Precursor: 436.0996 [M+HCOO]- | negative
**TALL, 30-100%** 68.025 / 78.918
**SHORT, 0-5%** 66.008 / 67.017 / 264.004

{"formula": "C17H22BrN5O", "fragments": "78.918 Br-, 68.025 C2H2N3-", "smiles": "CC(Cn1cncn1)NC(=O)NC1CCCCc2cc(Br)ccc21", "name": "1-{2-bromo-6,7,8,9-tetrahydro-5H-benzo[7]annulen-5-yl}-3-[1-(1H-1,2,4-triazol-1-yl)propan-2-yl]urea", "instrument": "Bruker timsTOF Pro 2", "collision_energy": "60 eV", "ccs": "207.8"}
